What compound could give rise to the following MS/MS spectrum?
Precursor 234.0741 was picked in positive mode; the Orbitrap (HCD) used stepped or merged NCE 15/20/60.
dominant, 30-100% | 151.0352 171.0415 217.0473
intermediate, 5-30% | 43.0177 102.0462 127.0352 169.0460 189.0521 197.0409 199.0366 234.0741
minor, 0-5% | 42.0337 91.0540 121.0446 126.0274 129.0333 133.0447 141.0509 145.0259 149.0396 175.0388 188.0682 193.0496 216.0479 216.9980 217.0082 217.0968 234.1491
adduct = [M+H]+
neutral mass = 233.0664
precursor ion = C10H11F3NO2+
fragments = 217.0473 C10H8F3O2+, 189.0521 C9H8F3O+, 171.0415 C9H6F3+, 151.0352 C9H5F2+, 43.0177 C2H3O+
neutral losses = H3N (ammonia) to 217.0473
formula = C10H10F3NO2
rdbe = 5
groups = carboxylic acid; primary amine; benzene ring; trifluoromethyl
smiles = CC(N)(C(=O)O)c1cccc(C(F)(F)F)c1
